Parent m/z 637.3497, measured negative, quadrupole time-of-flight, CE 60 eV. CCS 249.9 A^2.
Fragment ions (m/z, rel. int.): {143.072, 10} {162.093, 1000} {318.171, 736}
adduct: [2M-H]-
neutral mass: 319.1784
formula: C18H25NO4
precursor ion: C36H49N2O8-
smiles: CC(C)c1ccccc1C(=O)NCC(C(=O)O)C1CCOCC1
